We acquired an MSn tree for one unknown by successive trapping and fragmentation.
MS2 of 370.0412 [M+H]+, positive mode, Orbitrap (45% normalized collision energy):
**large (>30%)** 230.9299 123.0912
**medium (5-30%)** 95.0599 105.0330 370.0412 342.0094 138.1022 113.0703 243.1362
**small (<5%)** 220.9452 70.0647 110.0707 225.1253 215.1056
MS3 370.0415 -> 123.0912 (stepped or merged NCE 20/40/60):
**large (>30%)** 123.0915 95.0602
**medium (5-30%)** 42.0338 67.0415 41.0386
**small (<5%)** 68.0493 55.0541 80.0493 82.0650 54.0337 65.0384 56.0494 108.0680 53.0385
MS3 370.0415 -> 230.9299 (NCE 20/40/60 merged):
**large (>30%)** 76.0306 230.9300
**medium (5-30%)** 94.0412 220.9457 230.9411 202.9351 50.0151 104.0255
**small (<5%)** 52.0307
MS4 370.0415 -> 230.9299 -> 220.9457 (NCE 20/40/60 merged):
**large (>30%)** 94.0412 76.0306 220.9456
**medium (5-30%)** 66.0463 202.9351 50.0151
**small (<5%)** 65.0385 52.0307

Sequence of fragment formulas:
C14H17IN3O+ -(C7H6INO)-> C7H11N2+
C14H17IN3O+ -(C7H13N3)-> C7H4IO+
Which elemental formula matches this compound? C14H16IN3O. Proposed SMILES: CCn1nc(C)c(NC(=O)c2cccc(I)c2)c1C.
